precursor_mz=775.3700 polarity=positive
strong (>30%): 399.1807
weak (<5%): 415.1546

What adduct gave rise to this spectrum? [2M+Na]+
Which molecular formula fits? C22H24N4O2
What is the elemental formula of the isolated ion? C44H48N8NaO4+
MS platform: Bruker timsTOF Pro 2
Energy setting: 20 eV
Collision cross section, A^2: 272.2
